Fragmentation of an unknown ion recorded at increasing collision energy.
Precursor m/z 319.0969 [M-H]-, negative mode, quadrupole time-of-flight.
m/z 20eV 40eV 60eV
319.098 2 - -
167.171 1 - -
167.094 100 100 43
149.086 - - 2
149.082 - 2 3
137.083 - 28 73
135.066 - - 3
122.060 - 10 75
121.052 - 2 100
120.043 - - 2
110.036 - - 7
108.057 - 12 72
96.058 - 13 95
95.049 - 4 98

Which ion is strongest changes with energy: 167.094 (C7H11N4O-) at the low end, 121.052 (C5H5N4-) at the high end.
fragments	167.094 C7H11N4O-; 137.083 C6H9N4-; 121.052 C5H5N4-; 108.057 C5H6N3-; 96.058 C4H6N3-
formula	C15H17ClN4O2
smiles	Cc1n[nH]c(C2CN(C(=O)Cc3ccccc3Cl)CCO2)n1
